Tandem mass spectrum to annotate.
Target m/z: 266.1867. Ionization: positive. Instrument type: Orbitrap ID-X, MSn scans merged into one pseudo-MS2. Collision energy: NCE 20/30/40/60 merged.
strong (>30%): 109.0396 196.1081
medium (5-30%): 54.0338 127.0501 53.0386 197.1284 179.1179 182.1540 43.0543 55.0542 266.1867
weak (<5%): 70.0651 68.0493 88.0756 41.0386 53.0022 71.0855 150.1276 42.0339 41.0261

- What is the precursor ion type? [M+H]+
- Neutral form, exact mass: 265.1790
- PRECURSOR_FORMULA: C14H24N3O2+
- Product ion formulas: 196.1081 C9H14N3O2+; 109.0396 C5H5N2O+; 54.0338 C3H4N+
- Write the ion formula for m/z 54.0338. C3H4N+
- Determine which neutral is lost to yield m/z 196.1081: C5H10
- Best-fit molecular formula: C14H23N3O2
- Rings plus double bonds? 5
- What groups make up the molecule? amide, alcohol, pyrazole
- Top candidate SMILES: CCC(CC)n1nc(C(=O)N2CC(C)(O)C2)cc1C
